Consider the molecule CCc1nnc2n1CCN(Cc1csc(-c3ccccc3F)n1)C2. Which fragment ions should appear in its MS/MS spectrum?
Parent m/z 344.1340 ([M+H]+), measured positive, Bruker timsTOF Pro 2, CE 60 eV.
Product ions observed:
strong (>30%): 70.9967 122.0409 124.0878 [C6H10N3+] 137.0832 [C6H9N4+] 151.0984 [C7H11N4+] 152.1064 [C7H12N4+] 192.0288 [C10H7FNS+]
medium (5-30%): 96.0565 [C4H6N3+] 97.0644 [C4H7N3+] 102.0344 110.0721 [C5H8N3+] 123.0671 [C5H7N4+] 123.0927 [C7H11N2+] 124.0746 [C5H8N4+] 145.0118 [C9H5S+] 165.0180
weak (<5%): 81.0461 [C4H5N2+] 125.0831 [C5H9N4+] 130.0405 [C7H4N3+] 139.0014
CCS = 169.9
